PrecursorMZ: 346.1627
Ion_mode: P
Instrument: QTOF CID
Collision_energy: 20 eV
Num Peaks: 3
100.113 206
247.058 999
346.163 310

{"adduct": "[M+H]+", "candidate_formulas": "C15H27N3O2S2 (+2.8 ppm), C17H25F2NO2S (-5.7 ppm), C13H18F3N7O (+8.5 ppm); 53 CHNOPSFCl formulas within 10 ppm", "formula": "C15H27N3O2S2", "smiles": "C(CNS(=O)(=O)N1CCCCC1C)c1nc(C(C)(C)C)cs1"}
